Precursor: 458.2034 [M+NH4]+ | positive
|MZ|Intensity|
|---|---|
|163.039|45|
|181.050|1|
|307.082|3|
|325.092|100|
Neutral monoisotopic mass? 440.1682
Formula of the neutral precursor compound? C21H28O10
For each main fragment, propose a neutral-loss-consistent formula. 325.092 C15H17O8+; 307.082 C15H15O7+; 163.039 C9H7O3+
To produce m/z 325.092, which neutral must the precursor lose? C6H15NO2
Are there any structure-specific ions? 163.039 = caffeoyl acylium
npclassifier: Shikimates and Phenylpropanoids / Phenylpropanoids (C6-C3)
Can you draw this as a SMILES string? O=C(C=Cc1ccc(O)c(O)c1)OC1C(OC2CCCCC2O)OC(CO)C(O)C1O
Exam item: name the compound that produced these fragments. Grandidentoside
Instrument: Orbitrap ID-X
Which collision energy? 20% (normalized)
